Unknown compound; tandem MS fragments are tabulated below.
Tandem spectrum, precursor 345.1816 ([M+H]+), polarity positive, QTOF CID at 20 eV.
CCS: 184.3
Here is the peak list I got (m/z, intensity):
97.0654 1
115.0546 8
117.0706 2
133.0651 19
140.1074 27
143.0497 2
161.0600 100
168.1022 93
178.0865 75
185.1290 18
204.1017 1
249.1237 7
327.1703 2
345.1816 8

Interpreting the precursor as [M+H]+ gives M = 345.1816 - 1.0073, i.e. 344.1743 Da.
Searched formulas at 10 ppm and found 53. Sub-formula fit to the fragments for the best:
C19H24N2O4 +2.1 ppm, 99%
C13H25N6O3P +5.1 ppm, 99%
C12H21FN8O3 +6.6 ppm, 99%
Tied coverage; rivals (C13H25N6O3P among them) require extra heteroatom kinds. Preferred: C19H24N2O4, +2.1 ppm, RDBE 9.
Consistent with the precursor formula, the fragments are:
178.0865 C10H12NO2+, loss of C9H13NO2
168.1022 C9H14NO2+, loss of C10H11NO2
161.0600 C10H9O2+, loss of C9H16N2O2
140.1074 C8H14NO+, loss of C11H11NO3
133.0651 C9H9O+, loss of C10H16N2O3
Fragments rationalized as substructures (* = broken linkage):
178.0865 *NC1CC(C(=O)O)c2ccccc21
168.1022 *C(=O)C(C)NC(=O)C1CCCC1
161.0600 *C1CC(C(=O)O)c2ccccc21
140.1074 *C(C)NC(=O)C1CCCC1
Structure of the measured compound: 3-[2-(cyclopentylformamido)propanamido]-2,3-dihydro-1H-indene-1-carboxylic acid, C19H24N2O4, CC(NC(=O)C1CCCC1)C(=O)NC1CC(C(=O)O)c2ccccc21.
